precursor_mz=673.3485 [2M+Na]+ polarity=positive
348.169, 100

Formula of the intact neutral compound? C19H23N3O2
Assigned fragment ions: 348.169 C19H23N3NaO2+
Instrument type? Bruker timsTOF Pro 2
CE: 40 eV
CCS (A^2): 260.0
